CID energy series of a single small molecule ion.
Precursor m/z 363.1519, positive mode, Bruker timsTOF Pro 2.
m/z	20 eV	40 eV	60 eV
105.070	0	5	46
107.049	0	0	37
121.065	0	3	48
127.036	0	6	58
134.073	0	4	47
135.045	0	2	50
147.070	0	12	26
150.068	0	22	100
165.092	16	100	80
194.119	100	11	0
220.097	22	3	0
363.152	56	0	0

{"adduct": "[M+H]+", "fragments": "220.097 C12H14NO3+; 135.045 C8H7O2+; 134.073 C9H10O+; 127.036 C7H5F2+; 121.065 C8H9O+; 107.049 C7H7O+; 105.070 C8H9+", "formula": "C19H20F2N2O3", "smiles": "O(C)c1cc2c(cc1OC)CCN(C(=O)NCc1cc(F)ccc1F)C2", "name": "N-[(2,5-difluorophenyl)methyl]-6,7-dimethoxy-1,2,3,4-tetrahydroisoquinoline-2-carboxamide"}
